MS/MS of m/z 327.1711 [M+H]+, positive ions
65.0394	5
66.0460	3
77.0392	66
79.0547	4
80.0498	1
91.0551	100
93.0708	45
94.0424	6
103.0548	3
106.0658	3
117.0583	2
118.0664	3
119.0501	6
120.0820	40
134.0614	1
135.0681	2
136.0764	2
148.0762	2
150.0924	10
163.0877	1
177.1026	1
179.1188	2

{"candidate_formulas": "C14H25F3N2OS (-0.4 ppm), C10H24FN6O3P (+2.1 ppm), C19H22N2O3 (+2.4 ppm), C13H23N6O2P (+5.6 ppm); 40 CHNOPSFCl formulas within 10 ppm", "formula": "C19H22N2O3", "fragments": "93.0708 C7H9+, 91.0551 C7H7+, 77.0392 C6H5+", "diagnostic_ions": "91.0551 = benzyl/tropylium, 77.0392 = phenyl", "groups": "amide, methoxy, benzene ring, pyridine", "smiles": "COc1c(C)cnc(CN(C)C(=O)C2Cc3ccccc3O2)c1C", "name": "N-[(4-methoxy-3,5-dimethylpyridin-2-yl)methyl]-N-methyl-2,3-dihydro-1-benzofuran-2-carboxamide", "instrument": "Bruker timsTOF Pro 2", "collision_energy": "60 eV", "ccs": "177.7"}
